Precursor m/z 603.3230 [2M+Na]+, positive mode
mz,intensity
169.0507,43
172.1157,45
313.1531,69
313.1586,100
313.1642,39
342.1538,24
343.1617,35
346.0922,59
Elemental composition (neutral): C13H26N2O3S
Proposed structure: CC1(CO)CCCC1NS(=O)(=O)N1CCCCCC1
Instrument: Bruker timsTOF Pro 2
CE: stepped 20/40/60 eV
Collision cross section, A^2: 237.7
